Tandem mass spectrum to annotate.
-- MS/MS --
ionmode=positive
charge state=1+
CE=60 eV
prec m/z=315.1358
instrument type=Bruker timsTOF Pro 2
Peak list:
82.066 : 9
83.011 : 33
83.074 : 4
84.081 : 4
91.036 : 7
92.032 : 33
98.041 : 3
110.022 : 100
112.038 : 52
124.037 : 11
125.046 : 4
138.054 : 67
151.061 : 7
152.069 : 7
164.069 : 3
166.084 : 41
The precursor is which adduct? [M+H]+. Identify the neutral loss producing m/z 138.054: C7H15NO2S. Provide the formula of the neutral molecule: C12H21F3N2O2S. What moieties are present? tertiary amine, sulfonamide, piperidine, trifluoromethyl. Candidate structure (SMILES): C1CCC(NS(=O)(=O)C2CCCN(CC(F)(F)F)C2)C1. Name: N-cyclopentyl-1-(2,2,2-trifluoroethyl)piperidine-3-sulfonamide.
